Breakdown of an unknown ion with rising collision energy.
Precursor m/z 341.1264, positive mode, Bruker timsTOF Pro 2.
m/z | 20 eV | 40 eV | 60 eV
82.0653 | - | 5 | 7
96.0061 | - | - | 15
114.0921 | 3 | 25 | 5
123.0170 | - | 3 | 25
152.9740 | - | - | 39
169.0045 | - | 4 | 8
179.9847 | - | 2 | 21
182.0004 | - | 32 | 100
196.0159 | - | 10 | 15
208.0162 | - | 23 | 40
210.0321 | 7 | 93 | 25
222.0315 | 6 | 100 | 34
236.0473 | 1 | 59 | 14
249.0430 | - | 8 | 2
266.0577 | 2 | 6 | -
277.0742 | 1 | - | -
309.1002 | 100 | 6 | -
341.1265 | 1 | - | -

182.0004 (C4H3F3N3S+) becomes the base peak at high energy, while 309.1002 (C11H16F3N4OS+) holds that role at low energy.
{"adduct": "[M+H]+", "formula": "C12H19F3N4O2S", "smiles": "COC(CN1CCCN(c2nnc(C(F)(F)F)s2)CC1)OC"}
